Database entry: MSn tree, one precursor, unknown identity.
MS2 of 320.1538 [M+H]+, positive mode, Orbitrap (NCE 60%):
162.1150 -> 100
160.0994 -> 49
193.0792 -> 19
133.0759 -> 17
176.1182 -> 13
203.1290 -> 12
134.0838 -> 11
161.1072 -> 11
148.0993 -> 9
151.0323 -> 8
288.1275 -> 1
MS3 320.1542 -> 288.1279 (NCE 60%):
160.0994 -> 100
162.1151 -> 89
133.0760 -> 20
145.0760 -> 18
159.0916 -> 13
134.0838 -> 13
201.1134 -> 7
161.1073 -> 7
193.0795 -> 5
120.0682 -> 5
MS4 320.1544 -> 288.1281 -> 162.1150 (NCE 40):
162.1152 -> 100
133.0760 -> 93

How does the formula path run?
C15H22N5OS+ -(CH4O)-> C14H18N5S+ -(C4H4N3S)-> C10H14N2+
Which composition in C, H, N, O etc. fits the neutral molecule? C15H21N5OS
Predicted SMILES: COC(C)c1nsc(NCc2ccnc(N3CCCC3)c2)n1
